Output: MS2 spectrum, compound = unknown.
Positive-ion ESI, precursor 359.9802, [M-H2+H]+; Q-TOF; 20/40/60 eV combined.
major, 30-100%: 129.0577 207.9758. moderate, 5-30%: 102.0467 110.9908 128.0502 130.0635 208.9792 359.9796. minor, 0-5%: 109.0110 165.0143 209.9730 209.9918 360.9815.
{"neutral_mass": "360.9884", "precursor_ion": "C15H11BrN3OS+", "fragments": "209.9918 C9H9BrN+, 207.9758 C9H7BrN+, 129.0577 C9H7N+, 128.0502 C9H6N+, 102.0467 C8H6+", "formula": "C15H12BrN3OS", "name": "6-bromo-1-{[5-(thiophen-2-yl)-1,3,4-oxadiazol-2-yl]methyl}-2,3-dihydro-1H-indole", "smiles": "Brc1ccc2c(c1)N(Cc1nnc(-c3cccs3)o1)CC2"}
